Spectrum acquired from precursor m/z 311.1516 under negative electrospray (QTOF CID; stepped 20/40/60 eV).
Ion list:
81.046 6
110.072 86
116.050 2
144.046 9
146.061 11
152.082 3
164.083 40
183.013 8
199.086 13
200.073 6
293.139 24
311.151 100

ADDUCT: [M-H]-
NEUTRAL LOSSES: H2O (water) to 293.139
FORMULA: C17H20N4O2
SMILES: O=C(CCC1Cc2ccccc2NC1=O)NCCc1ncc[nH]1
